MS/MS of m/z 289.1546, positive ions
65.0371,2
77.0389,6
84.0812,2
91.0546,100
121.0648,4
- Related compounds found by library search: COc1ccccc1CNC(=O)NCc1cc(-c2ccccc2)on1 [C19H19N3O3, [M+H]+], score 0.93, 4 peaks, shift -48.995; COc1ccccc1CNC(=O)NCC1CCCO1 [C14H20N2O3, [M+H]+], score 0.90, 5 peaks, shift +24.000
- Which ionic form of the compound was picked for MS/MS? [M+H-CH3OH]+
- Proposed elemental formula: C17H24N2O4
- Parent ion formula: C16H21N2O3+
- Interpreted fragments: 121.0648 C8H9O+, 91.0546 C7H7+, 77.0389 C6H5+
- Which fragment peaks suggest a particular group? 91.0546 = benzyl/tropylium; 77.0389 = phenyl
- SMILES: COCC1(C(N)=O)CCCN1C(=O)CCc1ccccc1OC
- Instrument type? Bruker timsTOF Pro 2
- Energy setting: 60 eV
- CCS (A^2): 159.3
